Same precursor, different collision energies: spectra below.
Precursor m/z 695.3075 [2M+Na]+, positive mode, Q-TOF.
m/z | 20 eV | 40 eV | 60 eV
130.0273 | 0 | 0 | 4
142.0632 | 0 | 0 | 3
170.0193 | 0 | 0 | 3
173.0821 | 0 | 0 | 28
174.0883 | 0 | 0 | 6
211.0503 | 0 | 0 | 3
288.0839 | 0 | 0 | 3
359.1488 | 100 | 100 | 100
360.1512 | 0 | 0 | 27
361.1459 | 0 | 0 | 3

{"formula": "C19H20N4O2", "smiles": "CCCOc1ccccc1NC(=O)c1cn(Cc2ccccc2)nn1", "name": "1-benzyl-N-(2-propoxyphenyl)-1H-1,2,3-triazole-4-carboxamide"}
